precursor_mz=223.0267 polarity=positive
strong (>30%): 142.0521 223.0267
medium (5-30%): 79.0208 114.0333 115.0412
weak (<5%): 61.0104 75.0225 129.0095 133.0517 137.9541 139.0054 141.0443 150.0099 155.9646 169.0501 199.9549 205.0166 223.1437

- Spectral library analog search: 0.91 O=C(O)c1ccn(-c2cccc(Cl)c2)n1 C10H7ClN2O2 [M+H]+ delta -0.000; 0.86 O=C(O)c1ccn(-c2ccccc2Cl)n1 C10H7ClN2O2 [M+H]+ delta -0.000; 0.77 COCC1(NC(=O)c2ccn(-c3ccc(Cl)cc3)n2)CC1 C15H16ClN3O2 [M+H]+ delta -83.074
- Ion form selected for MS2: [M+H]+
- Formula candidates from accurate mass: C9H7N2O3P (0.0 ppm), C10H7ClN2O2 (-0.8 ppm), C5H10ClF3N2S (-5.0 ppm); 10 CHNOPSFCl formulas within 5 ppm
- Composition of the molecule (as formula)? C10H7ClN2O2
- IHD? 8
- Any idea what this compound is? 1-(4-chlorophenyl)-1H-pyrazole-3-carboxylic acid
- Report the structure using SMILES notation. O=C(O)c1ccn(-c2ccc(Cl)cc2)n1
- MS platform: Orbitrap ID-X
- Which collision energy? NCE 20/60 merged
